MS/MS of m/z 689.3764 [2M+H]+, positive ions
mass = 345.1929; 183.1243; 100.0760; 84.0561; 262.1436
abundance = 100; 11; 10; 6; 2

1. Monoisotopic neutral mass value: 344.1848
2. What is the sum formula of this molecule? C18H24N4O3
3. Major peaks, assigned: 345.1929 C18H25N4O3+, 183.1243 C8H15N4O+, 100.0760 C5H10NO+, 84.0561 C3H6N3+
4. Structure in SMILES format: CCOc1ccc(CC(=O)N2CC(OC)CC2c2nncn2C)cc1
5. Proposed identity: 2-(4-ethoxyphenyl)-1-[(2S,4R)-4-methoxy-2-(4-methyl-4H-1,2,4-triazol-3-yl)pyrrolidin-1-yl]ethan-1-one
6. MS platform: Bruker timsTOF Pro 2
7. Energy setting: 20/40/60 eV combined
8. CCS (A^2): 250.5
